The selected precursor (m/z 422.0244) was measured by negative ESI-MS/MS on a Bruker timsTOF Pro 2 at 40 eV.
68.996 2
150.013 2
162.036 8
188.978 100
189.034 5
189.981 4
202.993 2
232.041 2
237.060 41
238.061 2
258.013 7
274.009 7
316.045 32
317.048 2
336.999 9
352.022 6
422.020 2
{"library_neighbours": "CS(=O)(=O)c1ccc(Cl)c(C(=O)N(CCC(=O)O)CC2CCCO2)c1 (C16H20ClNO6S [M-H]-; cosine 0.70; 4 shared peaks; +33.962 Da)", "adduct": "[M-H]-", "candidate_formulas": "C17H14ClF4NO3S (-0.5 ppm), C12H10Cl2F3N9O (-4.9 ppm), C18H12ClF6NS (+7.9 ppm), C13H19ClN5O3PS2 (-9.1 ppm); 277 CHNOPSFCl formulas within 10 ppm", "formula": "C17H14ClF4NO3S", "fragments": "316.045 C16H11FNO3S-, 188.978 C7H6ClO2S-, 162.036 C9H5FNO-", "rdbe": "9", "groups": "amide, sulfone, benzene ring, trifluoromethyl, aryl fluoride, aryl chloride", "smiles": "CC(NC(=O)c1cc(S(C)(=O)=O)ccc1Cl)(c1ccc(F)cc1)C(F)(F)F"}
